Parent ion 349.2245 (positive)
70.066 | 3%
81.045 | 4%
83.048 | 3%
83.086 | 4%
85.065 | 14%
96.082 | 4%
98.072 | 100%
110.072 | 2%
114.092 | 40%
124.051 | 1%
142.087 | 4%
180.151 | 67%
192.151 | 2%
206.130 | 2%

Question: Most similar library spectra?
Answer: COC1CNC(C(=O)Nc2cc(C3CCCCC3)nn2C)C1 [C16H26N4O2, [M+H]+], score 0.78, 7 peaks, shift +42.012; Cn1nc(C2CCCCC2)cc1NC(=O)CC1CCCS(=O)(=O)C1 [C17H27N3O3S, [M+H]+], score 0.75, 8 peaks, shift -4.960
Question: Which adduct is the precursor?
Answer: [M+H]+
Question: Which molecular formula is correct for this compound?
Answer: C18H28N4O3
Question: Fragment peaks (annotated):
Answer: 180.151 C10H18N3+, 142.087 C7H12NO2+, 114.092 C6H12NO+, 98.072 C4H8N3+, 96.082 C6H10N+, 85.065 C5H9O+, 83.086 C6H11+, 81.045 C4H5N2+
Question: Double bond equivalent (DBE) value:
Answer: 7
Question: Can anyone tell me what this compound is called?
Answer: N-(3-cyclohexyl-1-methyl-1H-pyrazol-5-yl)-2-(3-hydroxy-2-oxoazepan-1-yl)acetamide
Question: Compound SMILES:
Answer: Cn1nc(C2CCCCC2)cc1NC(=O)CN1CCCCC(O)C1=O
Question: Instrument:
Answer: Bruker timsTOF Pro 2
Question: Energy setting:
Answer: 60 eV
